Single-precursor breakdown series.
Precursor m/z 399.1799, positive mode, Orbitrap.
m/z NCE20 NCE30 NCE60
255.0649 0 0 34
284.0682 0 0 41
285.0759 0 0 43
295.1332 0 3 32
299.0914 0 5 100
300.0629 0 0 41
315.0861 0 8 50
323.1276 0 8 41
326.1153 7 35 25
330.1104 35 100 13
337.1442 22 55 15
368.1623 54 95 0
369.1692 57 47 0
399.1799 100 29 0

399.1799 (C23H27O6+) rules the low-energy spectrum, and 299.0914 (C17H15O5+) rules the high-energy one.
Precursor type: [M+H-H2O]+. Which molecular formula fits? C23H28O7. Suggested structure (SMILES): COc1c(OC)c(OC)cc2c1-c1c(cc3c(c1OC)OCO3)CC(C)C(C)C2O. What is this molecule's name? Gomisin O. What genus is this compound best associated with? Schisandra.
